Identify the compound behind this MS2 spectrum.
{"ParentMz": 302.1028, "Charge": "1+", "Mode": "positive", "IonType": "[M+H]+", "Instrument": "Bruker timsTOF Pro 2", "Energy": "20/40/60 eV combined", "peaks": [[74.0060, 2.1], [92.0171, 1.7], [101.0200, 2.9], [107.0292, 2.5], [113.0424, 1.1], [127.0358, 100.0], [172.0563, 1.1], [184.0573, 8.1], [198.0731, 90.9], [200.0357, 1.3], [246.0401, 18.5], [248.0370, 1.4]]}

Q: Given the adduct [M+H]+, what is the neutral mass? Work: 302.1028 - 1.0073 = 301.0955 Da.
Mass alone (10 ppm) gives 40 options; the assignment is C14H17F2NO2S, error +2.4 ppm, RDBE 6.
Key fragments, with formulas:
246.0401 C10H10F2NO2S+, loss of C4H8
198.0731 C10H10F2NO+, loss of C4H8OS
184.0573 C9H8F2NO+, loss of C5H10OS
127.0358 C7H5F2+, loss of C7H13NO2S
Annotation: CC1(C)CS(=O)CCN1C(=O)Cc1c(F)cccc1F, C14H17F2NO2S
